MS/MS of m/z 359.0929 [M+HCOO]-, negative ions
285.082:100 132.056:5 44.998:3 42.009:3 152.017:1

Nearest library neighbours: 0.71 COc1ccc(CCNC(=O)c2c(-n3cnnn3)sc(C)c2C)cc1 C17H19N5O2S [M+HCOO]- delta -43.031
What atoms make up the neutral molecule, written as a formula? C14H14N6OS
What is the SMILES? c1(C(=O)NCc2ccccn2)c(-n2cnnn2)sc(C)c1C
Instrument: Orbitrap ID-X
Energy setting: 20% (normalized)
